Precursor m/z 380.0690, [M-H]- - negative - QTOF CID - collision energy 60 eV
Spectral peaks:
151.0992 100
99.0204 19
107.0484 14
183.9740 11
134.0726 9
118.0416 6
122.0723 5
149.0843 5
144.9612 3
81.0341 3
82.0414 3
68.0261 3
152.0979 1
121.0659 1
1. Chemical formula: C16H17Cl2N5O2
2. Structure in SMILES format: O=C(NCC(=O)N1CCCCC1c1nc[nH]n1)c1ccc(Cl)c(Cl)c1
